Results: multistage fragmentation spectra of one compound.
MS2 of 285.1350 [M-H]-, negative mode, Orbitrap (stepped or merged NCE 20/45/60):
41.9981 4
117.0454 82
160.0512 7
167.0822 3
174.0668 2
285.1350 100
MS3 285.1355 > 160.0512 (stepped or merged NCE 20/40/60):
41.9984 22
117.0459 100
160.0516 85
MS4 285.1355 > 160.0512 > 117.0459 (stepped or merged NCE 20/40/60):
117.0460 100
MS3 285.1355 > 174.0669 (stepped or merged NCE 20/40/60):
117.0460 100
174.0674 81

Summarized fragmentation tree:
C15H17N4O2- -(C7H11NO)-> C8H6N3O- -(CHNO)-> C7H5N2-
C15H17N4O2- -(C6H9NO)-> C9H8N3O-
{"formula": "C15H18N4O2", "smiles": "O=C(NC)C1CCCC1NC(=O)c1ccc2[nH]ccc2n1"}
